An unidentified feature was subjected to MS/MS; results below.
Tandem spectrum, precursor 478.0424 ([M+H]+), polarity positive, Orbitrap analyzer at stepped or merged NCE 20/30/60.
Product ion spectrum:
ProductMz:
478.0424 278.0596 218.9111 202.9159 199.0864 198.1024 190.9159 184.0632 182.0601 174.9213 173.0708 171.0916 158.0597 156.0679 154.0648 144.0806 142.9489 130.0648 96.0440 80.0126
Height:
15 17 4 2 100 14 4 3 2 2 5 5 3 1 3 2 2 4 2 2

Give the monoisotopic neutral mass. 477.0358
Give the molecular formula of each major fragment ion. 278.0596 C12H12N3O3S+; 199.0864 C12H11N2O+; 198.1024 C12H12N3+
Suggest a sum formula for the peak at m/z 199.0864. C12H11N2O+
Which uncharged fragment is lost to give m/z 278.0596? C8H9BrO
Chemical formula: C20H20BrN3O4S
Unsaturation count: 12
Predicted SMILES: CCOc1ccc(Br)cc1S(=O)(=O)NCCn1nc(-c2ccccc2)ccc1=O
